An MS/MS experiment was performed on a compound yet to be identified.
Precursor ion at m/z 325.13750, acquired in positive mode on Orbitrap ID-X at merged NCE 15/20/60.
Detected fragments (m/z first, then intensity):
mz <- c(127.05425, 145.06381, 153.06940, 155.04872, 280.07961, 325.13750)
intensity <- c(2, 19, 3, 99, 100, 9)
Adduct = [M+H]+
Neutral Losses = C2H7N (dimethylamine or ethylamine) to 280.07961
Formula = C19H20N2OS
Smiles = CN(C)C(CNC(=O)c1cccc2ccccc12)c1cccs1
